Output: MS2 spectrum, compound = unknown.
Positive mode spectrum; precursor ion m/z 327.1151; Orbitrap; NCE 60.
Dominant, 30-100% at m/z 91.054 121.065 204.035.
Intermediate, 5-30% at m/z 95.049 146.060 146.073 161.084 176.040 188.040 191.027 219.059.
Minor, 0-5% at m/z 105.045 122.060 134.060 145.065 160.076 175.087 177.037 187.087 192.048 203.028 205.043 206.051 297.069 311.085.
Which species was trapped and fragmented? [M+H]+. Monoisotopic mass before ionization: 326.1089. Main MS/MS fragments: 219.059 C11H11N2OS+; 204.035 C10H8N2OS+; 191.027 C9H7N2OS+; 188.040 C10H8N2S+; 176.040 C9H8N2S+; 121.065 C8H9O+; 95.049 C6H7O+; 91.054 C7H7+. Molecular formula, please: C18H18N2O2S. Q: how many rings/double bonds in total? 11. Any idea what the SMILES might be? COc1ccc(Nc2nc(Cc3cccc(OC)c3)cs2)cc1.
